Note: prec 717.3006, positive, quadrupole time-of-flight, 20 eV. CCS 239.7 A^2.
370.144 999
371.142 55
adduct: [2M+Na]+
neutral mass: 347.1555
formula: C19H25NO3S
precursor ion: C38H50N2NaO6S2+
